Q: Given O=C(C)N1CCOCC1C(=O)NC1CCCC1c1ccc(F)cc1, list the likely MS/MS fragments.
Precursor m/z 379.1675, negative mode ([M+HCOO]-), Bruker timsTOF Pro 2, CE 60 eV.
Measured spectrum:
#M/Z, rel. int., Ion
82.031, 7, 
99.057, 6, C4H7N2O-
109.045, 13, C7H6F-
121.046, 6, C8H6F-
124.040, 6, C6H6NO2-
129.065, 35, C5H9N2O2-
154.050, 13, C7H8NO3-
169.098, 9, C8H13N2O2-
176.087, 81, C11H11FN-
178.101, 7, 
195.080, 12, C14H11O-
202.105, 11, 
206.098, 11, 
261.137, 6, 
261.144, 15, 
291.152, 100, C16H20FN2O2-
Collision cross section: 183.5
